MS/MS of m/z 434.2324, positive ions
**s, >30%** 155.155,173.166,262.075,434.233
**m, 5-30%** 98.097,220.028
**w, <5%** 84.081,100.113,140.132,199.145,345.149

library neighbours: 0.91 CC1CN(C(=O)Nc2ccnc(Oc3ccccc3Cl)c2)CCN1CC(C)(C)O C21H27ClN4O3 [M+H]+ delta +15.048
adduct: [M+H]+
candidate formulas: C17H29F2N7O4 (+0.5 ppm), C15H31F4N7OS (+1.0 ppm), C22H32ClN5O2 (+1.5 ppm), C20H33F6NS (+3.1 ppm); 99 CHNOPSFCl formulas within 10 ppm
formula: C22H32ClN5O2
precursor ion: C22H33ClN5O2+
fragments: 262.075 C13H13ClN3O+, 220.028 C10H7ClN3O+, 173.166 C9H21N2O+, 155.155 C9H19N2+, 98.097 C6H12N+
smiles: n1(-c2ccccc2Cl)ncc(NC(=O)N2CCN(CC(C)(C)O)C(C)C2)c1C(C)C
instrument: Bruker timsTOF Pro 2
collision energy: stepped 20/40/60 eV
ccs: 206.0
